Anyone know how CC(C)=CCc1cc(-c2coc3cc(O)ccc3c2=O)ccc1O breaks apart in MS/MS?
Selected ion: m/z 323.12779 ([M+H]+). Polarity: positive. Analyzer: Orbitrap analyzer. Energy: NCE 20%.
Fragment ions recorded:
267.06525 999 C16H11O4+
323.12775 751 C20H19O4+
255.06519 511 C15H11O4+
69.06981 93 C5H9+
